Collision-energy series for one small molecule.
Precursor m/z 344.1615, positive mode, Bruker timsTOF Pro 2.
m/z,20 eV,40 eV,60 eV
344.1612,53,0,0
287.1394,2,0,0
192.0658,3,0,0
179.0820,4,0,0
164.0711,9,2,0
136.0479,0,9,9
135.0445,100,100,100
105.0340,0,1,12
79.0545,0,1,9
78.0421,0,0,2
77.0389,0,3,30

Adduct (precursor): [M+H]+. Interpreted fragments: 135.0445 C8H7O2+; 105.0340 C7H5O+; 77.0389 C6H5+. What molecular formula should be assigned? C18H21N3O4. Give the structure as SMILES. CN(Cc1ccc2c(c1)OCO2)C(=O)C1CCCOC1c1cn[nH]c1. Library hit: (2R,3R)-N-[(1,3-dioxaindan-5-yl)methyl]-N-methyl-2-(1H-pyrazol-4-yl)oxane-3-carboxamide.
